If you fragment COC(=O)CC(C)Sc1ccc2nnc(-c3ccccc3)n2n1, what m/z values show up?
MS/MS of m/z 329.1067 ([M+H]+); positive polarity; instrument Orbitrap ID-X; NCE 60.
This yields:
- intense (above 30% of base peak): 73.0103 [C3H5S+]
- moderate (5-30%): 41.0385 [C3H5+], 44.9792, 58.9947 [C2H3S+], 91.0209 [C3H7OS+], 101.0052 [C4H5OS+]
- faint (below 5%): 197.0819 [C11H9N4+]
